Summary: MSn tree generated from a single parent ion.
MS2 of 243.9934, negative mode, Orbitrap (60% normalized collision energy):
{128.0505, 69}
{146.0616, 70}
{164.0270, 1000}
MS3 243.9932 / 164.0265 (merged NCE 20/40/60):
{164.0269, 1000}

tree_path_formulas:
C10H8Cl2NO2-, minus CHClO2 gives C9H7ClN-
Adduct: [M+Cl]-
Formula: C10H8ClNO2
Smiles: OC(=O)Cc1cc2cc(Cl)ccc2[nH]1
